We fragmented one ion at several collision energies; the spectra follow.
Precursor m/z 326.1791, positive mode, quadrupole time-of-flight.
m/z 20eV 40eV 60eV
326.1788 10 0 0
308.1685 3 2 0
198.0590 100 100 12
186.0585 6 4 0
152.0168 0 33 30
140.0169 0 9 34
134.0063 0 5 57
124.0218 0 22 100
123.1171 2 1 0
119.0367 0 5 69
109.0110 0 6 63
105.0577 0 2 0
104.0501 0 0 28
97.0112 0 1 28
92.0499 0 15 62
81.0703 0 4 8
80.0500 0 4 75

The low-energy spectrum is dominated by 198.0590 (C9H12NO2S+), the high-energy spectrum by 124.0218 (C6H6NS+).
- Adduct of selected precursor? [M+H]+
- Suggest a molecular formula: C17H27NO3S
- Canonical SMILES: CCS(=O)(=O)c1ccccc1NCC1CCOC1C(C)(C)C
